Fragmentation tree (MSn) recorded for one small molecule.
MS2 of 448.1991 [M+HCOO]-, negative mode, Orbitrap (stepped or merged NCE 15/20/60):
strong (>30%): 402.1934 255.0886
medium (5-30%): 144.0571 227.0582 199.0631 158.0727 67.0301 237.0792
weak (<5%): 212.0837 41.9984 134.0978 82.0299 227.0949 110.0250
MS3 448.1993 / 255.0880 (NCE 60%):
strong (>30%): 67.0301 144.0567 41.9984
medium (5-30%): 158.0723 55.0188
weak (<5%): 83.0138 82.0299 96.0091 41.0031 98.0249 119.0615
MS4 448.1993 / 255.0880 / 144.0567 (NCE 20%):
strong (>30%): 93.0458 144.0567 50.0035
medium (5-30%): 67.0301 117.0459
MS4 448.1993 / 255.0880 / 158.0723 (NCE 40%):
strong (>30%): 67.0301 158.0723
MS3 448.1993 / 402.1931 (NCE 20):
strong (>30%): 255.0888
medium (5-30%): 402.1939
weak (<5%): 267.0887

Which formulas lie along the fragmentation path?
C24H26N5O4-, minus C11H15NO2 gives C13H11N4O2-, minus C5H5NO2 gives C8H6N3-
C24H26N5O4-, minus C11H15NO2 gives C13H11N4O2-, minus C4H3NO2 gives C9H8N3-
C24H26N5O4-, minus CH2O2 gives C23H24N5O2-
1. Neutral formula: C23H25N5O2
2. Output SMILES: Cc1cc(C)c(N2CC(C(=O)NCc3ccnc(-n4ccnc4)c3)CC2=O)c(C)c1
